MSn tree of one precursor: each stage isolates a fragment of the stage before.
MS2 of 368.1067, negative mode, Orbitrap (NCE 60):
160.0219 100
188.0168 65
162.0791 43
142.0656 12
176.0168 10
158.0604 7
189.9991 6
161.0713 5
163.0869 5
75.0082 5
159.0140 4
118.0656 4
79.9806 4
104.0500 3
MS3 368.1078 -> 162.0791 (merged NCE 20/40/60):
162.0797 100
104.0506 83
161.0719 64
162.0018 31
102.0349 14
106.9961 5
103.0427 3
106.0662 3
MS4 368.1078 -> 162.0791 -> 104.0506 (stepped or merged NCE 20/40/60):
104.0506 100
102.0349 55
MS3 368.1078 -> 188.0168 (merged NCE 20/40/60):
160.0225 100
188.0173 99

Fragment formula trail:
C19H18N3O3S- -(C10H8NO2S)-> C9H10N2O- -(C2H4NO)-> C7H6N-
C19H18N3O3S- -(C9H12N2O2)-> C10H6NOS-
Q: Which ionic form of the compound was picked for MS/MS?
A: [M-H]-
Q: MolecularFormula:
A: C19H19N3O3S
Q: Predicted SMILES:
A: CNC(=O)Cc1ccc(NS(=O)(=O)c2c(C)ccc3cccnc23)cc1
